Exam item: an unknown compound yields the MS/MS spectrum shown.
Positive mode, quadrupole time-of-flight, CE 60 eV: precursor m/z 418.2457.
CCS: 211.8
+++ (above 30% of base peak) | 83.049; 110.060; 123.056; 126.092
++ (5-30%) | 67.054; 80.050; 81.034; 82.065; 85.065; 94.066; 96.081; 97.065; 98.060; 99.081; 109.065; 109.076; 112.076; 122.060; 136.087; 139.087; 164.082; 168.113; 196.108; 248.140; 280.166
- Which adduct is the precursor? [M+H]+
- Neutral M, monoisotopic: 417.2376
- Formula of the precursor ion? C21H32N5O4+
- For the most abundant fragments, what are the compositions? 136.087 C7H10N3+, 126.092 C7H12NO+, 123.056 C6H7N2O+, 110.060 C6H8NO+, 94.066 C6H8N+, 85.065 C5H9O+, 83.049 C5H7O+, 82.065 C5H8N+
- Suggest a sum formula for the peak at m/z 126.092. C7H12NO+
- To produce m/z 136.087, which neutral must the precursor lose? C14H22N2O4
- What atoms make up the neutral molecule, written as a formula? C21H31N5O4
- What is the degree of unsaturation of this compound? 9
- Key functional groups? methoxy, tertiary amine, piperidine
- Structure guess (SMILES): COC1(c2nc(C3CCOCC3)no2)CCN(Cc2nc(C3CCCC3)no2)CC1
